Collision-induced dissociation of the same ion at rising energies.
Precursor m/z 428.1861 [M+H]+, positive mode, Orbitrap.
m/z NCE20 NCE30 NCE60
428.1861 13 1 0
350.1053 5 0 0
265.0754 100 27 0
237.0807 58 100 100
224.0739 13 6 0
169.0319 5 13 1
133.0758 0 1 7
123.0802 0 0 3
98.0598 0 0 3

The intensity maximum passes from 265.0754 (C11H13N4O2S+) at low energy to 237.0807 (C10H13N4OS+) at high energy.
{"fragments": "265.0754 C11H13N4O2S+, 237.0807 C10H13N4OS+", "formula": "C20H25N7O2S", "smiles": "O=C(C1CCCN1c1nnc(N2CCCC2=O)s1)N1CCN(c2ccccn2)CC1"}
